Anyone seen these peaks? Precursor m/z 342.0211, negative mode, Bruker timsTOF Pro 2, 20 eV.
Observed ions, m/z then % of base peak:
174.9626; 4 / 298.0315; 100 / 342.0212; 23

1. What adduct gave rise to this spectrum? [M-H]-
2. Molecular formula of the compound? C14H14ClNO5S
3. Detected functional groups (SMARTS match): carboxylic acid, sulfonamide, benzene ring, aryl chloride
4. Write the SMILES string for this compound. O=C(O)c1ccc(S(=O)(=O)NC2CC3OC2C2CC32)c(Cl)c1
